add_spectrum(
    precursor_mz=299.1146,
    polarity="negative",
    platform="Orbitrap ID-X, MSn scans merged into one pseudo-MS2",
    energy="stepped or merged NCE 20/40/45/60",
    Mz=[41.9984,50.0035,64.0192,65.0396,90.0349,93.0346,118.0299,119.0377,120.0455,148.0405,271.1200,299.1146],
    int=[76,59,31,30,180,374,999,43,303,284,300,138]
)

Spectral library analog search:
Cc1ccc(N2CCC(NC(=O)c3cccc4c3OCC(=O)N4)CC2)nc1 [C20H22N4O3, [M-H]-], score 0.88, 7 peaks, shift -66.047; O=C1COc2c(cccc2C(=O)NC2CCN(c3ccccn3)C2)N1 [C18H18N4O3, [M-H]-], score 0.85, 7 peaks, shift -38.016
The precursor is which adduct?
[M-H]-
What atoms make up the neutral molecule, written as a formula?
C15H16N4O3
Give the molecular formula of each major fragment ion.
271.1200 C14H15N4O2-, 148.0405 C8H6NO2-, 120.0455 C7H6NO-, 118.0299 C7H4NO-, 93.0346 C6H5O-
Motif-indicating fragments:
41.9984 = cyanate
Structural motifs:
amide; lactam; benzene ring; pyrazole
Any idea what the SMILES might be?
O1CC(=O)Nc2cc(C(=O)Nc3cnn(C(C)C)c3)ccc21
